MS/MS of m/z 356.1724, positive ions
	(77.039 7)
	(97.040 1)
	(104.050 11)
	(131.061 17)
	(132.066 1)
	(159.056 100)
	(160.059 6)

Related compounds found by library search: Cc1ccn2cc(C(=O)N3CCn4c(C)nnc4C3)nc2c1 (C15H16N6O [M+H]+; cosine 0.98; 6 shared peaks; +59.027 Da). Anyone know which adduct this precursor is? [M+H]+. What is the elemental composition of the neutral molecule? C18H21N5O3. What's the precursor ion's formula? C18H22N5O3+. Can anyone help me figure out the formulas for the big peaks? 159.056 C9H7N2O+; 131.061 C8H7N2+. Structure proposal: CCn1cc(OC2CN(C(=O)c3cnn4ccc(C)cc34)CC2O)cn1. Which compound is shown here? (3R,4R)-4-[(1-ethyl-1H-pyrazol-4-yl)oxy]-1-{5-methylpyrazolo[1,5-a]pyridine-3-carbonyl}pyrrolidin-3-ol. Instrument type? Bruker timsTOF Pro 2. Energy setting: 60 eV. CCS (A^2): 190.2.
